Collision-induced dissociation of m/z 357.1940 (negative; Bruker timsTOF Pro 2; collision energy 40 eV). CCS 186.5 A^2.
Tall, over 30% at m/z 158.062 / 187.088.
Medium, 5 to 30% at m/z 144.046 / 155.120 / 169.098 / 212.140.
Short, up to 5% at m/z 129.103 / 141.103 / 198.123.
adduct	[M-H]-
neutral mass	358.2005
formula	C19H26N4O3
fragments	187.088 C11H11N2O-, 158.062 C10H8NO-, 155.120 C8H15N2O-
smiles	CC(C)CC(NC(=O)CN)C(=O)N1CCC2(C1)C(=O)Nc1ccccc12
name	2-amino-N-[(2S)-4-methyl-1-oxo-1-{2-oxo-1,2-dihydrospiro[indole-3,3'-pyrrolidin]-1'-yl}pentan-2-yl]acetamide
